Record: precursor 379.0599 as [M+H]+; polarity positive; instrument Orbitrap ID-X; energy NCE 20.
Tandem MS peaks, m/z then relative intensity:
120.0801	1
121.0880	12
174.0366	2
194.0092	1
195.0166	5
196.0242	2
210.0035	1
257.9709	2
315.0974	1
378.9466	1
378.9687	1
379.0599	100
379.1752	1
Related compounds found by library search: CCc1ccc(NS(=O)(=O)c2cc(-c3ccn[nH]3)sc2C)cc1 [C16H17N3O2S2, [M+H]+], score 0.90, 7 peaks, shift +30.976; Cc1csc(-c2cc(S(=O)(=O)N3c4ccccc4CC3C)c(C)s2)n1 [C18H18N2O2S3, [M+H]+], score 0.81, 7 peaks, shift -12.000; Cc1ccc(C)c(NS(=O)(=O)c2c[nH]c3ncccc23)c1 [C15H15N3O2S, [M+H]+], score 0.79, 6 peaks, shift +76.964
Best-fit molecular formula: C17H18N2O2S3
Assign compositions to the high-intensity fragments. 195.0166 C9H9NS2+; 121.0880 C8H11N+
Write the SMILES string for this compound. n1c(C)csc1-c1cc(S(=O)(=O)Nc2cc(C)cc(C)c2)c(C)s1
What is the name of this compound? N-(3,5-dimethylphenyl)-2-methyl-5-(4-methyl-1,3-thiazol-2-yl)thiophene-3-sulfonamide
